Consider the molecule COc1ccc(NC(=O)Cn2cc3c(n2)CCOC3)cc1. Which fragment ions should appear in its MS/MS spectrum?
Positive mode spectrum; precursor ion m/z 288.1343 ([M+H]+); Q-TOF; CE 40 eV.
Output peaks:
strong (>30%): 107.061 137.071
medium (5-30%): 77.039 136.077
weak (<5%): 80.050 93.045 109.076 110.061 121.053 125.071
Ion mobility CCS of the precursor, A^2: 170.8
